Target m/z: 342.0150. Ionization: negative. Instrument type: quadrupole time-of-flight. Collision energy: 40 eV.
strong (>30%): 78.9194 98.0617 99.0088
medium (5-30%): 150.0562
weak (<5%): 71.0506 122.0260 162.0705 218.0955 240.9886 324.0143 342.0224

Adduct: [M-H]-
Formula: C14H15BrFNO3
Precursor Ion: C14H14BrFNO3-
Fragments: 99.0088 C4H3O3-, 98.0617 C5H8NO-, 78.9194 Br-
Groups: carboxylic acid; amide; benzene ring; pyrrolidine; aryl fluoride; aryl bromide
Smiles: O=C(O)CCC(=O)N1CCCC1c1cc(F)cc(Br)c1
